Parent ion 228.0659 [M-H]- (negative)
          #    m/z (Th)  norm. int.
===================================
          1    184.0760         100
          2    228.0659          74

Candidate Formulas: C8H12ClN5O (+0.6 ppm), C13H11NO3 (-3.1 ppm), C6H8FN7O2 (+3.6 ppm), C5H13ClFN5O2 (-4.4 ppm); 7 CHNOPSFCl formulas within 5 ppm
Formula: C13H11NO3
Neutral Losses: CO2 (carbon dioxide) to 184.0760
Smiles: Cc1[nH]c(=O)c(C(=O)O)cc1-c1ccccc1
Instrument: Orbitrap ID-X
Collision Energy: NCE 20%
